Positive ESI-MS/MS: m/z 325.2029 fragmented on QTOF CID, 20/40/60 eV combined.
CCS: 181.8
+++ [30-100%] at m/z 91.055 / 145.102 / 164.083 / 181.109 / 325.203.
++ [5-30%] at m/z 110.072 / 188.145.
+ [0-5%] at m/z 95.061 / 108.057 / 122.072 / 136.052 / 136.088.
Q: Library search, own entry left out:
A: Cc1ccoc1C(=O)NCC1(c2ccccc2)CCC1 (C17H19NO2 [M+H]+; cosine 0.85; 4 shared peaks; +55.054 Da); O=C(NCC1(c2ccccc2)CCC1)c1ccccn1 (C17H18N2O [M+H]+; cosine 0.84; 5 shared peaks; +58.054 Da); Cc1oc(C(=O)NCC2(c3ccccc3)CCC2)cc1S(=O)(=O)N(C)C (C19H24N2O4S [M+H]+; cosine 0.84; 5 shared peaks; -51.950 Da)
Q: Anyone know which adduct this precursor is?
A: [M+H]+
Q: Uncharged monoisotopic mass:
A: 324.1950
Q: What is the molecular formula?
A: C19H24N4O
Q: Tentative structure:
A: Cn1cc(N2CCC(NC3CCCC3c3ccccc3)C2=O)cn1
Q: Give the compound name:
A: 1-(1-methyl-1H-pyrazol-4-yl)-3-[(2-phenylcyclopentyl)amino]pyrrolidin-2-one
